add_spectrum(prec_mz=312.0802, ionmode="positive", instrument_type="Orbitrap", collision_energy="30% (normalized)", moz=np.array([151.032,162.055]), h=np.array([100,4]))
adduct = [M+H]+
neutral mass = 311.0728
candidate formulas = C16H13N3O2S (+0.2 ppm), C8H14F5N3O2S (+0.8 ppm), C16H10F5N (-1.3 ppm), C9H13N9S2 (-2.0 ppm), C13H14FN3O3S (-3.4 ppm); 28 CHNOPSFCl formulas within 5 ppm
formula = C16H13N3O2S
fragments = 162.055 C9H8NO2+; 151.032 C7H7N2S+
rdbe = 12
smiles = c1ccc2oc(C(=O)NC(=S)Nc3cccc(C)n3)cc2c1
name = N-[(6-methylpyridin-2-yl)carbamothioyl]-1-benzofuran-2-carboxamide
